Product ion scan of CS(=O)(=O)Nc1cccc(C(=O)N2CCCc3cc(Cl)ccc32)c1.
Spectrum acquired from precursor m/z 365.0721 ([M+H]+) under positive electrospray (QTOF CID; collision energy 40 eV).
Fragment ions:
198.023 100
285.080 37
119.037 16
270.069 16
170.027 11
120.045 6
108.045 6
91.042 5
166.006 5
92.049 4
132.081 3
257.049 2
